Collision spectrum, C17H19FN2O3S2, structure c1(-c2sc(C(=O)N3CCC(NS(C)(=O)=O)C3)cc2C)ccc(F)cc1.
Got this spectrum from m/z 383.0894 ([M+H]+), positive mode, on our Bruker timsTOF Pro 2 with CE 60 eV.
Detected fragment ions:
127.055 6
146.053 10
147.061 100
191.033 4 C11H8FS+
219.028 32 C12H8FOS+
